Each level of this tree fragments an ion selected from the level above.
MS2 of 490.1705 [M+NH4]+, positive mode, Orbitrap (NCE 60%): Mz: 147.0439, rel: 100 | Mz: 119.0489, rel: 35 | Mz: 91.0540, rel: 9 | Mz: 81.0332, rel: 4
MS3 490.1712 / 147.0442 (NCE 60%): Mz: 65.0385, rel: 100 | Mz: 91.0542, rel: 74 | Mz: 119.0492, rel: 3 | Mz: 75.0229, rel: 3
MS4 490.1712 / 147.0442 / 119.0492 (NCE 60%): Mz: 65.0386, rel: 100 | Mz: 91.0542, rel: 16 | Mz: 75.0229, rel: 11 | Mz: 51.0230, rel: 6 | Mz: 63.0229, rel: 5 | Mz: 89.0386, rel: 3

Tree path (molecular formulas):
C24H28NO10+, minus C15H21NO8 gives C9H7O2+, minus CO gives C8H7O+
Question: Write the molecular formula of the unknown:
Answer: C24H24O10
Question: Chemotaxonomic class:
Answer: Fatty acyl glycosides
Question: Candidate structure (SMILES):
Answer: O=C(C=Cc1ccc(O)cc1)OCC1OC(OC(=Cc2ccccc2)C(=O)O)C(O)C(O)C1O
